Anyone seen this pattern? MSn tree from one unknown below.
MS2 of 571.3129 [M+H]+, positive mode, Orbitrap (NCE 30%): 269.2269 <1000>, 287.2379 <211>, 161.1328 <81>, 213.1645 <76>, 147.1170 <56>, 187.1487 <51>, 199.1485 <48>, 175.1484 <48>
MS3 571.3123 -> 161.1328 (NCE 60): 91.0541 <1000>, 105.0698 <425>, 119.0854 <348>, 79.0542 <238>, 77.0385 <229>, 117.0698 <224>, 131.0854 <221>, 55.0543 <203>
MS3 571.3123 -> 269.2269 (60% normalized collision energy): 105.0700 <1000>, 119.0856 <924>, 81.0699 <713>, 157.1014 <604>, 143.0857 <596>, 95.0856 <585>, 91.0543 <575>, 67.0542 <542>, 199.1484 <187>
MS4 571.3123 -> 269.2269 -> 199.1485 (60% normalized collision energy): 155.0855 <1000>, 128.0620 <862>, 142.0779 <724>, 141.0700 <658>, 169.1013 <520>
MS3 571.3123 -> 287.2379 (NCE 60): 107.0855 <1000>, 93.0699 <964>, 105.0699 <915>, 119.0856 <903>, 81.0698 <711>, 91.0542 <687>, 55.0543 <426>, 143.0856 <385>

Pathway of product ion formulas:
C29H47O11+ -(C17H30O11)-> C12H17+
C29H47O11+ -(C9H18O11)-> C20H29+ -(C5H10)-> C15H19+
C29H47O11+ -(C9H16O10)-> C20H31O+
Elemental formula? C29H46O11
Compound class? Prenol lipids / Terpene glycosides
What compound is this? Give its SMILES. C=C1C(OC2OC(CO)C(O)C(O)C2O)CC2C(C)(C)C(O)CCC2(C)C1CCC(C)=CCOC(=O)CC(=O)O
